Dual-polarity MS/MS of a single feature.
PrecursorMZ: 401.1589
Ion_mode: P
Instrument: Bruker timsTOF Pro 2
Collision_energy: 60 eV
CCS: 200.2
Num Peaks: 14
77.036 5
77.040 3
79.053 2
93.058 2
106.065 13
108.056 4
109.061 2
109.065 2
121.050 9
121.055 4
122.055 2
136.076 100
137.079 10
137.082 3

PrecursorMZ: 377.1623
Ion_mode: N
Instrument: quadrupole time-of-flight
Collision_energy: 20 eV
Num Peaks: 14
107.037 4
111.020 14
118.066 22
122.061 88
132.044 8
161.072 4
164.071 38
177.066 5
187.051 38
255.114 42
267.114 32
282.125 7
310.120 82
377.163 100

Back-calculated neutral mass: 378.1697 from 401.1589 as [M+Na]+; 378.1696 from 377.1623 as [M-H]-.
formula: C21H22N4O3
fragments: from the [M-H]- precursor, 267.114 C16H15N2O2-, 255.114 C15H15N2O2-, 164.071 C9H10NO2-, 122.061 C7H8NO-, 118.066 C8H8N-
smiles: c1ccc(N(CC(=O)Nc2cccc(OC)c2)Cc2nc(C3CC3)no2)cc1
name: 2-{[(3-cyclopropyl-1,2,4-oxadiazol-5-yl)methyl](phenyl)amino}-N-(3-methoxyphenyl)acetamide
